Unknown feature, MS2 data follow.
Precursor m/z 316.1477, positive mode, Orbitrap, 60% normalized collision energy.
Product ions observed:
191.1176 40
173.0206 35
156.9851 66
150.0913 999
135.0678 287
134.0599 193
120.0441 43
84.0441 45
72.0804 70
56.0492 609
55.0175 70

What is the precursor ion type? [M+H]+. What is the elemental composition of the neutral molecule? C17H21N3OS. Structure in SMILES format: COc1ccccc1N1CCN(N=C(C)c2cccs2)CC1.
